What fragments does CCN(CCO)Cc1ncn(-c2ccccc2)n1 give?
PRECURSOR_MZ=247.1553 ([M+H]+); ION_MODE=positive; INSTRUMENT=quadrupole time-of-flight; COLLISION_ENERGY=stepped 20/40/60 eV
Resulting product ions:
77.039 24 C6H5+
102.092 100 C5H12NO+
103.055 48
131.061 4
146.072 8 C8H8N3+
158.072 26 C9H8N3+
229.145 5 C13H17N4+
247.156 92 C13H19N4O+
Ion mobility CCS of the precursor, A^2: 159.3
